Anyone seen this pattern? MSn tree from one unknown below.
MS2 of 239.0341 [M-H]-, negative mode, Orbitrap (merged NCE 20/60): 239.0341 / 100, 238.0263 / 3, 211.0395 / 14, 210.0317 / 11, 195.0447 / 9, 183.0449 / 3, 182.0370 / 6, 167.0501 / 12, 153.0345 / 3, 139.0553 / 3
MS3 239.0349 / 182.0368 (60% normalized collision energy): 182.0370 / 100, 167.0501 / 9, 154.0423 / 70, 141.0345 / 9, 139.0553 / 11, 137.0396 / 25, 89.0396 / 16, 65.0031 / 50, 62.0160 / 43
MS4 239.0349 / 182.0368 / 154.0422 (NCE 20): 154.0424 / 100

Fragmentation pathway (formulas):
C14H7O4-, minus C2HO2 gives C12H6O2-, minus CO gives C11H6O-
{"formula": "C14H8O4", "name": "2,6-Dihydroxyanthraquinone", "smiles": "O=C1c2ccc(O)cc2C(=O)c2ccc(O)cc21"}
